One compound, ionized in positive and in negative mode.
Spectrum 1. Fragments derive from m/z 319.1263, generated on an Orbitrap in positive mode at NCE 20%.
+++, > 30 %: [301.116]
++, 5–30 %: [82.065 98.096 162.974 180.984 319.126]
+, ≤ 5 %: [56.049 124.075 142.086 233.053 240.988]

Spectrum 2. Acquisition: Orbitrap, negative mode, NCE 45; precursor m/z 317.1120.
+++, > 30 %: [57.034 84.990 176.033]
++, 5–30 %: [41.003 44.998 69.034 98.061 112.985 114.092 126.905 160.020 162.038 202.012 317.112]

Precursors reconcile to 318.1190 from 319.1263 as [M+H]+; 318.1193 from 317.1120 as [M-H]-.
1. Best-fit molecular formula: C14H17F3N2O3
2. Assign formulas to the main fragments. from the [M+H]+ precursor, 301.116 C14H16F3N2O2+; 233.053 C9H8F3N2O2+; 124.075 C7H10NO+; 98.096 C6H12N+; 82.065 C5H8N+
3. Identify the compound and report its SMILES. CC1(O)CCN(C(=O)Nc2ccc(OC(F)(F)F)cc2)CC1
